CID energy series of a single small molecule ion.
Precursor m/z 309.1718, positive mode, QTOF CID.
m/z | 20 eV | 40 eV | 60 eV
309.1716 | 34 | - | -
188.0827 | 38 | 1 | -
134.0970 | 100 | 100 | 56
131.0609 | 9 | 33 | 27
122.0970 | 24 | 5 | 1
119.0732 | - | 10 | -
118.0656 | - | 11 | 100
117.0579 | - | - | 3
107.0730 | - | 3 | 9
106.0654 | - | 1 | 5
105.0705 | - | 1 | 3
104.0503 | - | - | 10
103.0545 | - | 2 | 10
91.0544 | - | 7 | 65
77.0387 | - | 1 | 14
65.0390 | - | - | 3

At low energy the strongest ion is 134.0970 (C9H12N+), but at high energy 118.0656 (C8H8N+) outgrows it.
adduct: [M+H]+
formula: C18H20N4O
smiles: CN(C)c1ccccc1CNC(=O)Cn1ncc2ccccc21
